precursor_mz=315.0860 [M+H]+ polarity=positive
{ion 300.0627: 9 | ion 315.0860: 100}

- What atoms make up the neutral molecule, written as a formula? C17H14O6
- Precursor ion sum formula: C17H15O6+
- Peak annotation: 300.0627 C16H12O6+
- What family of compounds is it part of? Phenylpropanoids and polyketides / Isoflavonoids
- Annotated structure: COc1ccc(-c2coc3cc(O)c(OC)c(O)c3c2=O)cc1
- What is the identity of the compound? Irisolidone
- Taxonomic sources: Pueraria montana, Iris tingitana, Wisteria brachybotrys, among others
- Instrument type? Orbitrap ID-X
- Which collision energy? NCE 20%
